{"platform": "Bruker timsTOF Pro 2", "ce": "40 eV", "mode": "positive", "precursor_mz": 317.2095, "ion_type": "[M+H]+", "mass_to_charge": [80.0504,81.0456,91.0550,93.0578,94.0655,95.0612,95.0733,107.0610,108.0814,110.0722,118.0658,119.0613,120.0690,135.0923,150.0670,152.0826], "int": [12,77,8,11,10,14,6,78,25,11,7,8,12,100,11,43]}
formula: C16H24N6O
smiles: CN(Cc1ccnn1CC1CC1)CC1OCCC1c1ncn[nH]1
